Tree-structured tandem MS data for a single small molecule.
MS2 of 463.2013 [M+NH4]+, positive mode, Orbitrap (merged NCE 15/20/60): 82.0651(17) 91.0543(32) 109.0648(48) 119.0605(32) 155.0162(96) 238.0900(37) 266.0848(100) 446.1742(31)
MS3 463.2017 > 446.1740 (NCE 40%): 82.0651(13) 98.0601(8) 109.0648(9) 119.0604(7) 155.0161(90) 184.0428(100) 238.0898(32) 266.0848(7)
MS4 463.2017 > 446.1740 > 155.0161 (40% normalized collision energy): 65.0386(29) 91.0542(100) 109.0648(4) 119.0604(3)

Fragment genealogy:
C22H31N4O5S+ -(H3N)-> C22H28N3O5S+ -(C15H21N3O3)-> C7H7O2S+
Top-ranked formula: C22H27N3O5S. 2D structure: c1cc(NC(=O)C2CCN(S(=O)(=O)c3ccc(C)cc3)CC2)ccc1NC(=O)OCC.
